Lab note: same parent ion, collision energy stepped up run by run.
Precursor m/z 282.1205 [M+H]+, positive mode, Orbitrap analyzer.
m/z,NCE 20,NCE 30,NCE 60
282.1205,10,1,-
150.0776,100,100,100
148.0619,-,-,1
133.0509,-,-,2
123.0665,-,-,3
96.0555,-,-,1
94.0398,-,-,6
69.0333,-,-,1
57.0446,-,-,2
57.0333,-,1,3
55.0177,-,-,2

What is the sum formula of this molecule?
C11H15N5O4
What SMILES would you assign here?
CNc1ncnc2c1ncn2C1OC(CO)C(O)C1O
Proposed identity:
N6-Methyladenosine
